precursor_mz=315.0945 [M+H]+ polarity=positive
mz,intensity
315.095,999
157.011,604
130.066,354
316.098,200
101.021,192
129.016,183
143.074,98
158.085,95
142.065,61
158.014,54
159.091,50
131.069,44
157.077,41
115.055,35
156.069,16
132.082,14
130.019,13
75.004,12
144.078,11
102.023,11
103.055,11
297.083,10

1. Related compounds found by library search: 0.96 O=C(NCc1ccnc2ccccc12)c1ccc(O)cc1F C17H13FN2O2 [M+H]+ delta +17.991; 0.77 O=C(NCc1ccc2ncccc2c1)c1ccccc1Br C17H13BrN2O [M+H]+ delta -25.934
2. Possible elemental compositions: C17H12F2N2O2 (+1.7 ppm), C12H18F3O4P (-7.2 ppm), C13H18ClF3O3 (-7.7 ppm); 63 CHNOPSFCl formulas within 10 ppm
3. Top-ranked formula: C17H12F2N2O2
4. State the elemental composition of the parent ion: C17H13F2N2O2+
5. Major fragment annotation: 159.091 C10H11N2+, 157.011 C7H3F2O2+, 142.065 C10H8N+, 129.016 C6H3F2O+, 101.021 C5H3F2+
6. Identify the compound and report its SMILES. O=C(NCc1ccnc2ccccc12)c1cc(F)c(O)c(F)c1
7. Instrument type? Bruker timsTOF Pro 2
8. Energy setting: stepped 20/40/60 eV
9. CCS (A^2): 174.6
